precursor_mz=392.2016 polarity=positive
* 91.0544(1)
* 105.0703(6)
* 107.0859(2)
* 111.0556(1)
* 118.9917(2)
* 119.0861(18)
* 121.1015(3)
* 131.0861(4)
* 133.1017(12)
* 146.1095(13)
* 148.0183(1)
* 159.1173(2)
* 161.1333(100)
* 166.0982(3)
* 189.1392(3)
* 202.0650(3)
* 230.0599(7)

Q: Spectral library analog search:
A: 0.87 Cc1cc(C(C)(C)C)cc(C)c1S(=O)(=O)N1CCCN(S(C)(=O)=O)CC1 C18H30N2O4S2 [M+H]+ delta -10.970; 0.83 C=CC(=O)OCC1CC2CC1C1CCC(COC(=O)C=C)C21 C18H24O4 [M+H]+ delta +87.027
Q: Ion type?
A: [M+H]+
Q: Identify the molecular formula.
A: C20H29N3O3S
Q: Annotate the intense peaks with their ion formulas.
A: 161.1333 C12H17+; 146.1095 C11H14+; 105.0703 C8H9+
Q: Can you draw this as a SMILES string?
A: Cc1noc(C2CCCN(S(=O)(=O)c3c(C)cc(C(C)(C)C)cc3C)C2)n1
Q: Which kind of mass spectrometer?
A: Bruker timsTOF Pro 2
Q: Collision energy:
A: 40 eV
Q: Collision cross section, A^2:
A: 195.8
